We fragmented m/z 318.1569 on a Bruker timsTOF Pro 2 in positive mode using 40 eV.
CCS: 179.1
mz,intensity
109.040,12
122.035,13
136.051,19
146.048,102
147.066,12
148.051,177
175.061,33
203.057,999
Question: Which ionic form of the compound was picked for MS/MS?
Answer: [M+H]+
Question: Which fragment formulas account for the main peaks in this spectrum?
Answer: 203.057 C9H7N4O2+, 175.061 C8H7N4O+, 148.051 C7H6N3O+
Question: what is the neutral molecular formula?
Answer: C15H19N5O3
Question: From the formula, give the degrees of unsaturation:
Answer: 9
Question: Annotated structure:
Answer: c1cc(-n2ncc(C(=O)N3CCOC(CC)C3)c2C)n[nH]c1=O
